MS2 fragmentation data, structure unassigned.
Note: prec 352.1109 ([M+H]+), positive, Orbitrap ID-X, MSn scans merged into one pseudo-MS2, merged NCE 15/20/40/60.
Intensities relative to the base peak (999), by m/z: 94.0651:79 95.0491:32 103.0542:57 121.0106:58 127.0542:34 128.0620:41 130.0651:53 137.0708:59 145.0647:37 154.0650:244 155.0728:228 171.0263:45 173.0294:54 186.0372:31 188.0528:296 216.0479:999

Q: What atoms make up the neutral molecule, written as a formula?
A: C19H17N3O2S
Q: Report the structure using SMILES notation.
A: NC(=O)c1cccc(NC(=O)c2c(-n3cccc3)sc3c2CCC3)c1
